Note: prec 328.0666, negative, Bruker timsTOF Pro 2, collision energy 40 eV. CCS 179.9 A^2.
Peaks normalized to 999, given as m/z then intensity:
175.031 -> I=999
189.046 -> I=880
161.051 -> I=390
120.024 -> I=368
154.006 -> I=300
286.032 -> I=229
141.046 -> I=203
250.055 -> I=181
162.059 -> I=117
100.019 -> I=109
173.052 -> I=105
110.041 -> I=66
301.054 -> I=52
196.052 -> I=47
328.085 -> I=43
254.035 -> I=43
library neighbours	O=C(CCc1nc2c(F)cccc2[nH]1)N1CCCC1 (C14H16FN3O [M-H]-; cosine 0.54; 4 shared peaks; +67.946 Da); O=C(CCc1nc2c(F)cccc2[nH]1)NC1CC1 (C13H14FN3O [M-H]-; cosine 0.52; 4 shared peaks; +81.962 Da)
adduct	[M-H]-
formula	C17H13ClFN3O
fragments	189.046 C10H6FN2O-, 161.051 C9H6FN2-, 154.006 C7H5ClNO-
smiles	Cc1c(NC(=O)c2cccc(Cl)c2)cnn1-c1ccccc1F
